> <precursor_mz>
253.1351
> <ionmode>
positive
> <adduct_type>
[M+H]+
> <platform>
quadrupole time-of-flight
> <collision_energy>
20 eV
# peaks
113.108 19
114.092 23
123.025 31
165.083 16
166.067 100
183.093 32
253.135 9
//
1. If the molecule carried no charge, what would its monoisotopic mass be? 252.1274
2. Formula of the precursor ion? C13H18FN2O2+
3. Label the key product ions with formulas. 183.093 C9H12FN2O+, 166.067 C9H9FNO+, 123.025 C7H4FO+
4. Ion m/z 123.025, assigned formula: C7H4FO+
5. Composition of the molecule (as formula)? C13H17FN2O2
6. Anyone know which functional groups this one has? amide; benzene ring; aryl fluoride
7. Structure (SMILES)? CC(C)C(=O)NCCNC(=O)c1ccc(F)cc1
